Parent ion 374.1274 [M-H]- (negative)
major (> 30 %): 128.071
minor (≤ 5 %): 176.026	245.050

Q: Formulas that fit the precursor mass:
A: C19H22ClN3O3 (-0.8 ppm), C16H25NO7S (-1.3 ppm), C15H15F2N9O (-5.6 ppm), C12H16F3N9O2 (-8.6 ppm), C22H18FN3O2 (-9.7 ppm); 96 CHNOPSFCl formulas within 10 ppm
Q: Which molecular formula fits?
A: C19H22ClN3O3
Q: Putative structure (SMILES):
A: Cc1nn(-c2ccc(Cl)cc2)c(C)c1CC(=O)N1CCC(C(=O)O)CC1
Q: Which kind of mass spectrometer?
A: Bruker timsTOF Pro 2
Q: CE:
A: 60 eV
Q: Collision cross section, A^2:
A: 200.2
